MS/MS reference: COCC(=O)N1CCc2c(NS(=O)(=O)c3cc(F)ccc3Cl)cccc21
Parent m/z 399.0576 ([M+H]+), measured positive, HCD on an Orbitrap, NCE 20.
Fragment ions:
178.1102	100
339.0364	72
399.0577	60
131.0603	40
275.0748	20
146.0838	19
45.0335	12
145.0761	11
